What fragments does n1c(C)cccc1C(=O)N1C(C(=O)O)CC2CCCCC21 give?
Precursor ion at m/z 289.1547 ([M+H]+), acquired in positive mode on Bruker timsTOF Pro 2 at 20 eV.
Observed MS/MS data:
strong: 289.155 [C16H21N2O3+]	243.150 [C15H19N2O+]
medium: 137.071 [C7H9N2O+]	124.113 [C8H14N+]	120.045 [C7H6NO+]
weak: 163.087 [C9H11N2O+]	193.062 [C9H9N2O3+]	92.050 [C6H6N+]
